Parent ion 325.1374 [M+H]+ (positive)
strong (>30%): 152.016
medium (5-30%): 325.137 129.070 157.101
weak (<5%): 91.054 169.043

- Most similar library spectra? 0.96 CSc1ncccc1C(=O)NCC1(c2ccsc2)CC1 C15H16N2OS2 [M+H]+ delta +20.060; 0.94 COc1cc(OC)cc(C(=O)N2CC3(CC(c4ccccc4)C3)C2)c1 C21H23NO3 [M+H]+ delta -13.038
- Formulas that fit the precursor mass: C13H19F3N2O4 (+1.3 ppm), C19H20N2OS (+1.5 ppm), C10H20F4N2O5 (-2.2 ppm), C11H24N4O3S2 (+3.5 ppm), C9H21FN8S2 (-4.1 ppm); 24 CHNOPSFCl formulas within 5 ppm
- What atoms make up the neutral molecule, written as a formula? C19H20N2OS
- What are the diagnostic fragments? 91.054 = benzyl/tropylium
- Index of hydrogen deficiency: 11
- Tentative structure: CSc1ncccc1C(=O)N1CC2(CC(c3ccccc3)C2)C1
- Instrument: Orbitrap ID-X
- Which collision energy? 20% (normalized)
